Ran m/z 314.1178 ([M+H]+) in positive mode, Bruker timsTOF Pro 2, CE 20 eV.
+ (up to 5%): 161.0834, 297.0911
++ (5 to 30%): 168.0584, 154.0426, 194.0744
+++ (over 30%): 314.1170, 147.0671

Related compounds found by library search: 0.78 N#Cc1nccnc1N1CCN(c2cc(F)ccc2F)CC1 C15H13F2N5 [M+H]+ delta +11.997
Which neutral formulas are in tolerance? C15H21Cl2N3 (-2.3 ppm), C10H17F6NO3 (-2.4 ppm), C16H16ClN5 (+3.5 ppm); 46 CHNOPSFCl formulas within 10 ppm
Proposed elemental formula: C16H16ClN5
Deduce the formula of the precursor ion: C16H17ClN5+
Can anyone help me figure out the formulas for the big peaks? 168.0584 C9H11ClN+, 154.0426 C8H9ClN+, 147.0671 C7H7N4+
Propose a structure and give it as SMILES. n1ccnc(C#N)c1N1CCN(c2cccc(Cl)c2)CC1C
Best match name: 3-[4-(3-chlorophenyl)-2-methylpiperazin-1-yl]pyrazine-2-carbonitrile
